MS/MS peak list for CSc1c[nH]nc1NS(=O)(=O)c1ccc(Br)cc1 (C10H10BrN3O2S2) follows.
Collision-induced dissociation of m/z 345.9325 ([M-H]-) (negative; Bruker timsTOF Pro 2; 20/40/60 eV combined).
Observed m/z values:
HIGH (30-100%): 218.9116 [C6H4BrO2S-] 266.9472 330.9094 [C9H6BrN3O2S2-] 345.9317 [C10H9BrN3O2S2-]. MID (5-30%): 78.9179 [Br-] 95.9775 [C3N2S-] 111.9972 [C3H2N3S-] 154.9499 [C6H4Br-].
